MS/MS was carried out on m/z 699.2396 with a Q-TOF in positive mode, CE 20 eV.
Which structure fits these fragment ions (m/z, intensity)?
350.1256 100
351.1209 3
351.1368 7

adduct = [2M+H]+
formula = C18H15N5O3
precursor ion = C36H31N10O6+
fragments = 350.1256 C18H16N5O3+
